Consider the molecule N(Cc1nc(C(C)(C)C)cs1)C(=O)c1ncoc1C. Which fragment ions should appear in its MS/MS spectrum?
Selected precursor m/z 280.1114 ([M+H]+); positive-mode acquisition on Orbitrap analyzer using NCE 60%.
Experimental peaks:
57.0697	9	C4H9+
58.9949	7
68.0129	5	C3H2NO+
79.0541	26
81.0697	7
85.0105	5
91.0541	13
93.0698	38
95.0491	11
99.0262	75
108.0808	16
111.0263	3	C6H7S+
113.0420	100
114.0498	23
120.0808	3
121.0887	9
127.0577	12
139.0452	15	C7H9NS+
154.0688	60	C8H12NS+
